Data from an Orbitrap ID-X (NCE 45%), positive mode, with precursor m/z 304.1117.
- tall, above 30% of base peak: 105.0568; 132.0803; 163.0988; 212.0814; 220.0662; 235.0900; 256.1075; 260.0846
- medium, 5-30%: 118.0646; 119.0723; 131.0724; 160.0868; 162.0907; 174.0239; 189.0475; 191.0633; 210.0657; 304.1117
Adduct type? [M+H]+. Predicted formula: C15H17N3O2S. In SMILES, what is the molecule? O(c1ccc(N2CCOCC2)cc1)c1ccnc(SC)n1.
